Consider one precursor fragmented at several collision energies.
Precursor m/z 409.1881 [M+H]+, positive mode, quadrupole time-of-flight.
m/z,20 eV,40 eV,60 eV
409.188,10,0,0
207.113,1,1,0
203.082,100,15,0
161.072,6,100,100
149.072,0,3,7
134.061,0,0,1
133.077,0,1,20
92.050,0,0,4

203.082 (C11H11N2O2+) dominates at low energy and 161.072 (C9H9N2O+) at high energy.
Fragments: 203.082 C11H11N2O2+, 161.072 C9H9N2O+, 133.077 C8H9N2+
Formula: C22H24N4O4
Smiles: CN(C)C(=O)C1CN(C(=O)CCn2c(=O)n(C)c3ccccc32)c2ccccc2O1
